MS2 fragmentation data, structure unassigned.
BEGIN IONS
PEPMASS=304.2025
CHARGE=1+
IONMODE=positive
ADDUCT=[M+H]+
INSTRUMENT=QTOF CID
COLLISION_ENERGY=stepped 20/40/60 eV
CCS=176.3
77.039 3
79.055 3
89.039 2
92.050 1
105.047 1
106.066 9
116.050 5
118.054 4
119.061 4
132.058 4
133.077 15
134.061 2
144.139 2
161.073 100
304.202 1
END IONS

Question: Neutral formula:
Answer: C17H25N3O2
Question: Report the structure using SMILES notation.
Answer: Cc1ccc(-c2n[nH]cc2CNCC(O)C2CCCCC2)o1
Question: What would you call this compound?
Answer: 1-cyclohexyl-2-({[3-(5-methylfuran-2-yl)-1H-pyrazol-4-yl]methyl}amino)ethan-1-ol
